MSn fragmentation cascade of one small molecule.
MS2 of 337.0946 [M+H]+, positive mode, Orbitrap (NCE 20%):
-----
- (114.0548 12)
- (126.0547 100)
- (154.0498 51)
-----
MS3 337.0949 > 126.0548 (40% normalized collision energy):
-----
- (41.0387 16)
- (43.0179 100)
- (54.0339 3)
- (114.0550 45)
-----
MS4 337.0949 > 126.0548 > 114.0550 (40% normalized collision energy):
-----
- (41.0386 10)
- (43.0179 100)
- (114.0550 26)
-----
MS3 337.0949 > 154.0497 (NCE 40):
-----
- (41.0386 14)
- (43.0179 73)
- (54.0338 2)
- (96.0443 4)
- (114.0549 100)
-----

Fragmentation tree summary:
C16H18ClN2O4+ -(C10H10ClNO2)-> C6H8NO2+ -(C)-> C5H8NO2+
C16H18ClN2O4+ -(C9H10ClNO)-> C7H8NO3+
Q: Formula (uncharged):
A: C16H17ClN2O4
Q: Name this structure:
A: 1-(6-chloro-2-methyl-3,4-dihydro-2H-1,4-benzoxazin-4-yl)-2-[(5-methyl-1,2-oxazol-3-yl)methoxy]ethan-1-one
Q: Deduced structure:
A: Cc1cc(COCC(=O)N2CC(C)Oc3ccc(Cl)cc32)no1
